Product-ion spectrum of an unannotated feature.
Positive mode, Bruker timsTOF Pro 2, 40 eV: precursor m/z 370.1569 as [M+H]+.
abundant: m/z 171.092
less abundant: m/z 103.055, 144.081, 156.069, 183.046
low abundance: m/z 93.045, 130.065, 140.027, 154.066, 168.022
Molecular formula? C20H20FN3O3
Putative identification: 6-fluoro-2,3-dimethoxy-N-{1-[2-(1H-pyrazol-1-yl)phenyl]ethyl}benzamide
Propose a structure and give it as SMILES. COc1ccc(F)c(C(=O)NC(C)c2ccccc2-n2cccn2)c1OC
